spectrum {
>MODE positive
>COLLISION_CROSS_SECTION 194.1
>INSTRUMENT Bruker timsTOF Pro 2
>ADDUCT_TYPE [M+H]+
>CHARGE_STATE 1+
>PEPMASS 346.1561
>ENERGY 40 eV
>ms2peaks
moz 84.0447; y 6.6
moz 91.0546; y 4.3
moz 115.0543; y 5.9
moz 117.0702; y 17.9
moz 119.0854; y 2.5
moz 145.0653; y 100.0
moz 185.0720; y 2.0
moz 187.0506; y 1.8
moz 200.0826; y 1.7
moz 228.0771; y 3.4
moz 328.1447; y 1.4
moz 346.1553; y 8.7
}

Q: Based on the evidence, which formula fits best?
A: C21H19N3O2
Q: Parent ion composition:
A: C21H20N3O2+
Q: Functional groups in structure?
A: amide, benzene ring, pyrimidine
Q: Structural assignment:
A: c1c(C)nc(-c2cccc(NC(=O)c3ccc4c(c3)CCC4)c2)[nH]c1=O
